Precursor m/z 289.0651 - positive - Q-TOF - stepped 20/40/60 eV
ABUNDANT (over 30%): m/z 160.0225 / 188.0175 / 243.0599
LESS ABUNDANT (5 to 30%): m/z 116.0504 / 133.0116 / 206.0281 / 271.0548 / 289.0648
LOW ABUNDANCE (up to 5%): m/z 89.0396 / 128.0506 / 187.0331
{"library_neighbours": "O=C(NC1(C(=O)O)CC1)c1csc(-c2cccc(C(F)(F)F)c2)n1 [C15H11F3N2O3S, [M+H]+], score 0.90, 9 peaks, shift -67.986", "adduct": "[M+H]+", "formula": "C14H12N2O3S", "fragments": "243.0599 C13H11N2OS+; 188.0175 C10H6NOS+; 160.0225 C9H6NS+", "groups": "carboxylic acid, amide, benzene ring, thiazole", "smiles": "N(C(=O)c1csc(-c2ccccc2)n1)C1(C(=O)O)CC1"}
